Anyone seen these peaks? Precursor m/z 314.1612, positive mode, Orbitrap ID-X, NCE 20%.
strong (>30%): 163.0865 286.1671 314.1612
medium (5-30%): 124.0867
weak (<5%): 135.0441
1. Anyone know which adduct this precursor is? [M+H]+
2. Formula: C16H19N5O2
3. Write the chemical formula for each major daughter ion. 286.1671 C15H20N5O+, 163.0865 C9H11N2O+, 124.0867 C6H10N3+
4. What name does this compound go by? 4-(4,6-Dimethylpyrimidin-2-yl)-1-(2-methoxypyridin-4-yl)piperazin-2-one
5. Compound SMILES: COc1cc(N2CCN(c3nc(C)cc(C)n3)CC2=O)ccn1
